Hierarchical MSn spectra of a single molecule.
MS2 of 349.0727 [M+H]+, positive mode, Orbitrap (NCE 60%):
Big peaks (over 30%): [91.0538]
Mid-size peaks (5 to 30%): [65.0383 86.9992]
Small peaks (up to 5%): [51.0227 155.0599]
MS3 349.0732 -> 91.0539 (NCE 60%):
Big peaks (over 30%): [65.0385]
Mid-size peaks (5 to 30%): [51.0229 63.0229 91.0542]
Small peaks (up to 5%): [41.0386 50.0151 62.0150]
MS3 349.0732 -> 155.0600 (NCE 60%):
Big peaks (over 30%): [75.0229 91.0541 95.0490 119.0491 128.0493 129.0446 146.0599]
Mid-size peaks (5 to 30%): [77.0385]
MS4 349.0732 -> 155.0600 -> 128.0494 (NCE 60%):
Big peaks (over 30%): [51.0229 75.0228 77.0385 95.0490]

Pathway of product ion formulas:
C15H15Cl2N6+ -(C8H8Cl2N6)-> C7H7+
- Empirical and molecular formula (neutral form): C15H14Cl2N6
- Deduced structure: ClC1(Cl)CC1CNc1ncnc2c1nnn2Cc1ccccc1
